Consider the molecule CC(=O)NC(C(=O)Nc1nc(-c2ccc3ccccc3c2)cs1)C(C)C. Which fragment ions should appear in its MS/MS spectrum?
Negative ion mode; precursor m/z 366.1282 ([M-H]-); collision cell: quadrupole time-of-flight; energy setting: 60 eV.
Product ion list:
	71.9930/8
	183.0297/27
	191.0614/38
	194.0818/8
	207.0757/10
	210.0370/8 C13H8NS-
	218.0682/8
	218.0740/17
	223.0336/100 C13H7N2S-
	224.0419/85 C13H8N2S-
	247.0719/8
	290.1288/11
Ion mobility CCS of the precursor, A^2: 197.6
